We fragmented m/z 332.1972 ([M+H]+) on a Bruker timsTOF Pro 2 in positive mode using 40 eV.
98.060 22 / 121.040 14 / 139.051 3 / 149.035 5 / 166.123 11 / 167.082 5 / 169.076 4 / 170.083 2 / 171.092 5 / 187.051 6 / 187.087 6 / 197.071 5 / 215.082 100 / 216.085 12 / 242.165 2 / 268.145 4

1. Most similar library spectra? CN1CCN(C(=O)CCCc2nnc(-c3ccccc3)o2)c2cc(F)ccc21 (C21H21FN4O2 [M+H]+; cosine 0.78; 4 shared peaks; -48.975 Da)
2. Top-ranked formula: C18H25N3O3
3. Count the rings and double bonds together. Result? 8
4. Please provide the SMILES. CCOC(=O)c1cccnc1NC1CCC(C(=O)N2CCCC2)C1
